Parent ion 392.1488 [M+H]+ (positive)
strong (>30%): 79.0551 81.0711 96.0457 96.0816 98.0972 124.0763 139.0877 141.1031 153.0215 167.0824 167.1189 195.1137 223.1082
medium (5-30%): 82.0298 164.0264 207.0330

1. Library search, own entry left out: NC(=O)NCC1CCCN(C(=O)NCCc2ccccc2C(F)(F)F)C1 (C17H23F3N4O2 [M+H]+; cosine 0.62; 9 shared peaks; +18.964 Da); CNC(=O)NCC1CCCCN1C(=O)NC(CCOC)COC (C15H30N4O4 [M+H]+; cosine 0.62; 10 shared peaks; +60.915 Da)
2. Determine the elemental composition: C18H22ClN5O3
3. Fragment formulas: 141.1031 C7H13N2O+, 96.0816 C6H10N+, 81.0711 C6H9+
4. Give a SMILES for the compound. NC(=O)NCC1CCCN(C(=O)CCc2nc(-c3ccc(Cl)cc3)no2)C1
5. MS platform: Bruker timsTOF Pro 2
6. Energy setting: 60 eV
7. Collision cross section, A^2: 187.9
